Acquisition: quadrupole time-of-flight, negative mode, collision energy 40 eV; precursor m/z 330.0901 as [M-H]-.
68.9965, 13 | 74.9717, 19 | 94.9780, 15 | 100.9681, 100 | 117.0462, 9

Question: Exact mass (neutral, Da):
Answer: 331.0966
Question: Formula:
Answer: C14H16F3N3OS
Question: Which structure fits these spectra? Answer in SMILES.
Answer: CC(C)n1c(CNC(=O)CSC(F)(F)F)nc2ccccc21
Question: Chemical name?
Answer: N-{[1-(propan-2-yl)-1H-1,3-benzodiazol-2-yl]methyl}-2-[(trifluoromethyl)sulfanyl]acetamide
